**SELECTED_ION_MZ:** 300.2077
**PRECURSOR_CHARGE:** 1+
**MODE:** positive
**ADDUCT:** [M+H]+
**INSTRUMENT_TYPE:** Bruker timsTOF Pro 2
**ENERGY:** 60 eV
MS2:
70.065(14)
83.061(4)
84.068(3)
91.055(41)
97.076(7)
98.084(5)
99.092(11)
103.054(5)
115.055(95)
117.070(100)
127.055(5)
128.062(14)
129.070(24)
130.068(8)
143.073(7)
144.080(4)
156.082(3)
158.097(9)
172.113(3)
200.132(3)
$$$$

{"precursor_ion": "C18H26N3O+", "diagnostic_ions": "91.055 = benzyl/tropylium", "formula": "C18H25N3O", "rdbe": "8", "smiles": "O=C(CN1CCN(C2Cc3ccccc3C2)CC1)NC1CC1"}
